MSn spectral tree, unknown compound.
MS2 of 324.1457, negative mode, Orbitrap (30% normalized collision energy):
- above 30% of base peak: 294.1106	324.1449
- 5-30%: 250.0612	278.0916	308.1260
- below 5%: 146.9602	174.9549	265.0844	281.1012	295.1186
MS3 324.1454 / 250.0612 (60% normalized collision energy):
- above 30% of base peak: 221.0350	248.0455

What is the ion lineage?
C17H18N5O2-, minus C3H10N2 gives C14H8N3O2-
adduct: [M-H]-
formula: C17H19N5O2
class: Isoquinolines and derivatives / Isoquinoline quinones
smiles: NCCNc1ccc(NCCN)c2c1C(=O)c1ccncc1C2=O
name: Pixantrone
